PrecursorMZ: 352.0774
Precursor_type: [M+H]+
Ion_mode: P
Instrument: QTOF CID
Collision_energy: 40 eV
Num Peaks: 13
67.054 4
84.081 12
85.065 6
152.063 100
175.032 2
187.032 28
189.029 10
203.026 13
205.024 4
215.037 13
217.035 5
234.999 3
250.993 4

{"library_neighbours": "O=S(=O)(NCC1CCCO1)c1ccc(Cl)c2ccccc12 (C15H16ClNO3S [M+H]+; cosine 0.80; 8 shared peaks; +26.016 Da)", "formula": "C17H18ClNO3S", "smiles": "O=S(=O)(NCC1CCCO1)c1ccc(-c2ccc(Cl)cc2)cc1", "name": "4'-chloro-N-[(oxolan-2-yl)methyl]-[1,1'-biphenyl]-4-sulfonamide"}
